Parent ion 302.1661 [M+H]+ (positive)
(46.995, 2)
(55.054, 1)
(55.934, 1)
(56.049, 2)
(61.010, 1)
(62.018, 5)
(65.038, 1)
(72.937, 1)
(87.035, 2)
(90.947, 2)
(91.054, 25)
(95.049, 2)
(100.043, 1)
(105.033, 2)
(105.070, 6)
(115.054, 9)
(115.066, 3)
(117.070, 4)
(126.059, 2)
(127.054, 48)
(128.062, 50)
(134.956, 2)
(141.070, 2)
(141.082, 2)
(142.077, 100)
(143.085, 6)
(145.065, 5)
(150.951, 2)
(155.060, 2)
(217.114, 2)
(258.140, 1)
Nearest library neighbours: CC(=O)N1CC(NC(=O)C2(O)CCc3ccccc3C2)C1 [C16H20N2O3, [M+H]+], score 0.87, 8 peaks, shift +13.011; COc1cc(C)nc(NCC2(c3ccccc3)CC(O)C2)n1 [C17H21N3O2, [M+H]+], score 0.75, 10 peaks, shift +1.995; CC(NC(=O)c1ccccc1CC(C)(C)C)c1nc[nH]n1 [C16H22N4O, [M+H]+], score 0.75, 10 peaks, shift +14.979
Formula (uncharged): C17H20FN3O
Which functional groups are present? alcohol; benzene ring; pyrimidine; aryl fluoride
Structure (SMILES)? CCc1ncnc(NCC2(c3ccccc3)CC(O)C2)c1F
What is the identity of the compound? (1s,3s)-3-{[(6-ethyl-5-fluoropyrimidin-4-yl)amino]methyl}-3-phenylcyclobutan-1-ol
Instrument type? Orbitrap ID-X
CE: NCE 60%
